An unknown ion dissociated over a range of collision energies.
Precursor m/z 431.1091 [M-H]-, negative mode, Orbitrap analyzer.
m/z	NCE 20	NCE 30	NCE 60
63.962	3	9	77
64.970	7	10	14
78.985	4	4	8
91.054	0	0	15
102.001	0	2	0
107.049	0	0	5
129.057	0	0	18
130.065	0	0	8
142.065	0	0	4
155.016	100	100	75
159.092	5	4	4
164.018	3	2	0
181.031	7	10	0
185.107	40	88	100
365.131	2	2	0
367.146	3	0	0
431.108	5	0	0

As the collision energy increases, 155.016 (C7H7O2S-) gives way to 185.107 (C12H13N2-) as the dominant ion.
Fragments	185.107 C12H13N2-, 155.016 C7H7O2S-, 129.057 C9H7N-, 91.054 C7H7-, 64.970 HO2S-, 63.962 O2S-
Formula	C21H24N2O4S2
Smiles	Cc1ccc(S(=O)(=O)C2CS(=O)(=O)CC2NCCc2c[nH]c3ccccc23)cc1
